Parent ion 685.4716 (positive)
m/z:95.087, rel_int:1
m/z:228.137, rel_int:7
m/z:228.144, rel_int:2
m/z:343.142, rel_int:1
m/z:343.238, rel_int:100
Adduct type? [2M+H]+
What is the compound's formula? C21H30N2O2
Q: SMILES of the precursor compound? C(NC(=O)c1ccc(CN2CC(C)OC(C)C2)cc1)(C1CC1)C1CC1
Instrument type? Bruker timsTOF Pro 2
Energy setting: 40 eV
Collision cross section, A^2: 279.1
